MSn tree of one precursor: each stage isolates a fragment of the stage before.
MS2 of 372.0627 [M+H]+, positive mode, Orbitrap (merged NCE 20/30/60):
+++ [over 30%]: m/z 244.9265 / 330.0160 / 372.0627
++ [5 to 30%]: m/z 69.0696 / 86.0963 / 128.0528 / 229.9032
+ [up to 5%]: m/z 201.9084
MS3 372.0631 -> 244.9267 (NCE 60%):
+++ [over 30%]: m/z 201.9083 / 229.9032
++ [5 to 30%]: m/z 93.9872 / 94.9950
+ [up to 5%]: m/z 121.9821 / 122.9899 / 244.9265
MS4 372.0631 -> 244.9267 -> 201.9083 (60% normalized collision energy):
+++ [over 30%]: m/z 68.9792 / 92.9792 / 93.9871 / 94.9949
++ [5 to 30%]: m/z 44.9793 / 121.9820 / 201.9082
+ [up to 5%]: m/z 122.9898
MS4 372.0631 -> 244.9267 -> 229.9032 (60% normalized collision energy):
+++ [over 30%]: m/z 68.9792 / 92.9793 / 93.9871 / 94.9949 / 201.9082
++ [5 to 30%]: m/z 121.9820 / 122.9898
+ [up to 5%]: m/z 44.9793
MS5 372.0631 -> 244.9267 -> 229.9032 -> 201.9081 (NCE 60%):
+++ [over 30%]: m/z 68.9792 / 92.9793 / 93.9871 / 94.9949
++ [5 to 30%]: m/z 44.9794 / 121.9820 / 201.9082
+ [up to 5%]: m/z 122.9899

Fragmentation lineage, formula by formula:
C16H23BrNO2S+ -(C8H17N)-> C8H6BrO2S+ -(C2H3O)-> C6H3BrOS+
C16H23BrNO2S+ -(C8H17N)-> C8H6BrO2S+ -(CH3)-> C7H3BrO2S+ -(CO)-> C6H3BrOS+
Which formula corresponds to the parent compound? C16H22BrNO2S
Any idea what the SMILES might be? COc1cc(C(=S)N2CCCCC2)cc(Br)c1OC(C)C
